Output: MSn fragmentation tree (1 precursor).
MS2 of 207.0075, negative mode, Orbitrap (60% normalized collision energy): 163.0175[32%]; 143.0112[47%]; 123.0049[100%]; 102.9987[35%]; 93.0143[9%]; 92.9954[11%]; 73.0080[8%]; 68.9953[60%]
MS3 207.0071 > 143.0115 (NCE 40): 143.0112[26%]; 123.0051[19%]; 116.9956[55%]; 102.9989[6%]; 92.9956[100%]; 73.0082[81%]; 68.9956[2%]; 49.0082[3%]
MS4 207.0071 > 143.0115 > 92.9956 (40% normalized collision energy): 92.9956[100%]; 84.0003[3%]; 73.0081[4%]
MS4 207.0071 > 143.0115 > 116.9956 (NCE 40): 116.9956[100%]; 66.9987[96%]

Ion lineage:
C8H3F4O2- -(CHFO2)-> C7H2F3- -(C4H2)-> C3F3-
C8H3F4O2- -(CHFO2)-> C7H2F3- -(C2H2)-> C5F3-
adduct	[M-H]-
formula	C8H4F4O2
smiles	O=C(O)c1ccc(F)cc1C(F)(F)F
name	4-Fluoro-2-(trifluoromethyl)benzoic acid
